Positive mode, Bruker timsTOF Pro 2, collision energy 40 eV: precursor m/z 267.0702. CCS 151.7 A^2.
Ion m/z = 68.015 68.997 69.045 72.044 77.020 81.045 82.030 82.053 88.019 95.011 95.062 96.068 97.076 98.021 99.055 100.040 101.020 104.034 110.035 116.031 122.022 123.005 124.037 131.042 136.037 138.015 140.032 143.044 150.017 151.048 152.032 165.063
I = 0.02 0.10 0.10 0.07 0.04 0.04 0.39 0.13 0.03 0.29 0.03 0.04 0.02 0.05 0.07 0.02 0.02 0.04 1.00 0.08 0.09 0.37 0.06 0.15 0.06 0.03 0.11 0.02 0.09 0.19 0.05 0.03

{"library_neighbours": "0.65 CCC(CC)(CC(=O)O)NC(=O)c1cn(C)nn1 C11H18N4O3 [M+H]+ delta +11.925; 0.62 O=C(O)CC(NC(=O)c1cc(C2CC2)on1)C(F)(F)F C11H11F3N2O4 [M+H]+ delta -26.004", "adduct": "[M+H]+", "formula": "C8H9F3N4O3", "fragments": "150.017 C5H3F3NO+; 140.032 C4H5F3NO+; 123.005 C4H2F3O+; 122.022 C4H3F3N+; 110.035 C4H4N3O+; 95.011 C3H2F3+; 72.044 C3H6NO+; 68.997 C3HO2+", "rdbe": "5", "groups": "carboxylic acid; amide; trifluoromethyl", "smiles": "Cn1cc(C(=O)NC(CC(=O)O)C(F)(F)F)nn1"}
